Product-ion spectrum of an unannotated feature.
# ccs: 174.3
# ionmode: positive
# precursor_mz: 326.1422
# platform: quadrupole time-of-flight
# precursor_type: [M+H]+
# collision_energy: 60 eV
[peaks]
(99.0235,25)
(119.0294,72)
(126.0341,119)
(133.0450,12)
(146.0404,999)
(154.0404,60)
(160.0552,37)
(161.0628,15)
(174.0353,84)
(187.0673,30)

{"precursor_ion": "C17H17FN5O+", "formula": "C17H16FN5O", "smiles": "O=C(c1cnc2ccc(F)cc2c1)N1CCCC1Cn1ccnn1", "name": "6-fluoro-3-[(2S)-2-[(1H-1,2,3-triazol-1-yl)methyl]pyrrolidine-1-carbonyl]quinoline"}
